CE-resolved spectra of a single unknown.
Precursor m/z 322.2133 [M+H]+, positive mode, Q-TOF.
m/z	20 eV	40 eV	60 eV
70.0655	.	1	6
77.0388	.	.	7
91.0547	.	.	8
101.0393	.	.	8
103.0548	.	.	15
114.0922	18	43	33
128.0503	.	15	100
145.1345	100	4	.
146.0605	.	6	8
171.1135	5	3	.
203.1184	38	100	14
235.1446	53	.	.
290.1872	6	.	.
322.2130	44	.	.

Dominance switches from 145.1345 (C7H17N2O+) to 128.0503 (C9H6N+) across the collision energy range.
{"formula": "C17H27N3O3", "smiles": "COC(CNC(=O)N(C)CCN1CCOCC1)c1ccccc1"}
